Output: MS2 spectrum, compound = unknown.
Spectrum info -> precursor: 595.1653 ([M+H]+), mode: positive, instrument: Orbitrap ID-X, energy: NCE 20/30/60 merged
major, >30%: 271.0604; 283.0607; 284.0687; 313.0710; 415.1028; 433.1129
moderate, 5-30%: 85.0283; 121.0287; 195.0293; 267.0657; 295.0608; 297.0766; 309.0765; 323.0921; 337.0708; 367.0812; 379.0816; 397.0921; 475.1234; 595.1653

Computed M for [M+H]+: 595.1653 - 1.0073 = 594.1580
Mass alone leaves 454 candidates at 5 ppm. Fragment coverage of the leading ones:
C25H26N10O4S2 +0.1 ppm, 100%
C32H23F5N2O4 +0.4 ppm, 100%
C27H30O15 -0.8 ppm, 98%
Rather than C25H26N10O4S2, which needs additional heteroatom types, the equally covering C27H30O15 is selected (-0.8 ppm, RDBE 13).
Major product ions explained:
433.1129 C21H21O10+, loss of an anhydrohexose (C6H10O5)
415.1028 C21H19O9+, loss of a hexose (C6H12O6)
397.0921 C21H17O8+, loss of C6H14O7
337.0708 C19H13O6+, loss of C8H18O9
313.0710 C17H13O6+, loss of C10H18O9
295.0608 C17H11O5+, loss of C10H20O10
284.0687 C16H12O5+, loss of C11H19O10
283.0607 C16H11O5+, loss of C11H20O10
271.0604 C15H11O5+, loss of C12H20O10
Fragment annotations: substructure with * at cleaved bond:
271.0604 *c1c(O)c(*)c2oc(-c3ccc(O)cc3)cc(=O)c2c1O
Biosynthetic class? Shikimates and Phenylpropanoids / Flavonoids / Flavones
Which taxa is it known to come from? Passiflora incarnata, Citrus reticulata, Citrus deliciosa and others
Compound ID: Vicenin 2; molecular formula C27H30O15; SMILES c1(-c2cc(=O)c3c(O)c(C4OC(CO)C(O)C(O)C4O)c(O)c(C4OC(CO)C(O)C(O)C4O)c3o2)ccc(O)cc1
